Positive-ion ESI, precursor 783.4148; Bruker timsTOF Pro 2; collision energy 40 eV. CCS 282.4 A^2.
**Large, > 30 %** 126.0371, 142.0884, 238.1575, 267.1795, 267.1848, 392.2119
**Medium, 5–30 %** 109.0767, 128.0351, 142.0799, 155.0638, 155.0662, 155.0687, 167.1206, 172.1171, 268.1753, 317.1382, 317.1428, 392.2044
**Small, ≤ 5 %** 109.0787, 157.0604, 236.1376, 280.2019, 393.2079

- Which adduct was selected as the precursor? [2M+H]+
- Monoisotopic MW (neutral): 391.2042
- Which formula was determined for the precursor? C38H59N10O4S2+
- Formula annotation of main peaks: 155.0638 C7H11N2S+; 126.0371 C6H8NS+; 109.0767 C6H9N2+
- Which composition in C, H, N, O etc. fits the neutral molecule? C19H29N5O2S
- Equivalents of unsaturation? 8
- Which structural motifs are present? lactam, methoxy, secondary amine, pyrazole, thiazole
- What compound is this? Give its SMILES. COCCN1C(=O)CC(CNCc2sc(C)nc2C)C1c1cnn(C)c1C
